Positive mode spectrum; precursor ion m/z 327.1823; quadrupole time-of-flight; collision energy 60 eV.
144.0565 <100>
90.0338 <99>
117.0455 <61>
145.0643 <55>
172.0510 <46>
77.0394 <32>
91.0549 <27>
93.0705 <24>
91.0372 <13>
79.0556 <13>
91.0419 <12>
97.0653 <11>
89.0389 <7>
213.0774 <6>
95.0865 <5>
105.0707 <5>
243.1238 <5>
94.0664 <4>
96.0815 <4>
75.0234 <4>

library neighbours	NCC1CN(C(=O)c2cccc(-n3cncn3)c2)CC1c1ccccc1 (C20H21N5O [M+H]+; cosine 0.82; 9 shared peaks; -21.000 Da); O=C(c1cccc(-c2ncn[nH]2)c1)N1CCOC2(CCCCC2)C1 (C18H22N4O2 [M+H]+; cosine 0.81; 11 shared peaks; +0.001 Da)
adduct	[M+H]+
candidate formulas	C12H28Cl2N6 (-0.7 ppm), C18H22N4O2 (+2.3 ppm), C17H27ClN2O2 (-3.3 ppm), C10H27ClN8S (-5.4 ppm), C15H28F2O3S (+7.1 ppm); 33 CHNOPSFCl formulas within 10 ppm
formula	C18H22N4O2
fragments	172.0510 C9H6N3O+; 144.0565 C8H6N3+; 91.0549 C7H7+; 90.0338 C6H4N+; 77.0394 C6H5+
name	N-{8,8-dimethyl-2-oxabicyclo[4.2.0]octan-7-yl}-3-(1H-1,2,4-triazol-1-yl)benzamide
smiles	CC1(C)C(NC(=O)c2cccc(-n3cncn3)c2)C2CCCOC21
